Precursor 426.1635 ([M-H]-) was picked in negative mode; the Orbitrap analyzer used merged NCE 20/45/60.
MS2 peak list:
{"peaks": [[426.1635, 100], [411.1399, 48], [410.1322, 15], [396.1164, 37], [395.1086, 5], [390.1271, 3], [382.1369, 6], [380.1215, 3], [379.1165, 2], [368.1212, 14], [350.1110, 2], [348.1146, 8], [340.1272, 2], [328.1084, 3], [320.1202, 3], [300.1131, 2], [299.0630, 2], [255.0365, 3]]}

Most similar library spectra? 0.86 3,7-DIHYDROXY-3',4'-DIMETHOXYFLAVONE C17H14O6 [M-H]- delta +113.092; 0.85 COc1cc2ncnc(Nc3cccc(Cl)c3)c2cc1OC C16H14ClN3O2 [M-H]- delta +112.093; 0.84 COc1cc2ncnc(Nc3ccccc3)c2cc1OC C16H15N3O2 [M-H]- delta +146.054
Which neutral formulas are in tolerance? C23H23F2N3O3 (+0.1 ppm), C18H26F5N3OS (-2.1 ppm), C26H25N3OS (-2.5 ppm), C10H28ClF2N9O3S (+3.6 ppm), C22H28ClF2NO3 (-4.2 ppm); 74 CHNOPSFCl formulas within 5 ppm
Determine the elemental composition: C23H23F2N3O3
Note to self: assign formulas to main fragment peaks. 411.1399 C22H19F2N3O3-, 410.1322 C22H18F2N3O3-, 396.1164 C21H16F2N3O3-, 382.1369 C21H18F2N3O2-, 368.1212 C20H16F2N3O2-
Propose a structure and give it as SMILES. COc1cc2nc(C(=O)N3CCCCC3)cc(Nc3ccc(F)c(F)c3)c2cc1OC
Substance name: N-(3,4-DIFLUOROPHENYL)-6,7-DIMETHOXY-2-(PIPERIDINE-1-CARBONYL)QUINOLIN-4-AMINE
